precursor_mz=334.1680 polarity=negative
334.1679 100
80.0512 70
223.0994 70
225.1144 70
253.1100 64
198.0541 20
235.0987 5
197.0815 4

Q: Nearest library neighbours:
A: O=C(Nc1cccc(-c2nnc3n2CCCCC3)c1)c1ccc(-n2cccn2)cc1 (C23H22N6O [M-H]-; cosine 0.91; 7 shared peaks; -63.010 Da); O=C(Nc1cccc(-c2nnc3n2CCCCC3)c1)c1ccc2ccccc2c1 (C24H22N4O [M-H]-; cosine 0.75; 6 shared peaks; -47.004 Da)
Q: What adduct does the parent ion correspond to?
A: [M-H]-
Q: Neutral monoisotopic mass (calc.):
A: 335.1746
Q: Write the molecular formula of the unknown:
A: C19H21N5O
Q: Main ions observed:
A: 253.1100 C14H13N4O-, 225.1144 C13H13N4-, 223.0994 C13H11N4-, 198.0541 C10H6N4O-, 80.0512 C5H6N-
Q: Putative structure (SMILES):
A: Cn1cccc1C(=O)Nc1cccc(-c2nnc3n2CCCCC3)c1
Q: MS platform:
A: Bruker timsTOF Pro 2
Q: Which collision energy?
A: 40 eV
Q: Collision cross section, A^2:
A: 186.9
